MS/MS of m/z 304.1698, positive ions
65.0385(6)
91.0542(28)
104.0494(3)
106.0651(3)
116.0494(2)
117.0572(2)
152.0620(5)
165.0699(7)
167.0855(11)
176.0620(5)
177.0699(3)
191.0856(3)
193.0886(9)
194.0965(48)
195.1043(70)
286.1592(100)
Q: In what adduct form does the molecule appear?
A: [M+H]+
Q: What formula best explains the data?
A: C21H21NO
Q: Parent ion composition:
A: C21H22NO+
Q: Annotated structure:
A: NC(Cc1ccccc1)C(O)(c1ccccc1)c1ccccc1
Q: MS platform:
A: Orbitrap ID-X, MSn scans merged into one pseudo-MS2
Q: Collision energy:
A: stepped or merged NCE 15/20/40/60
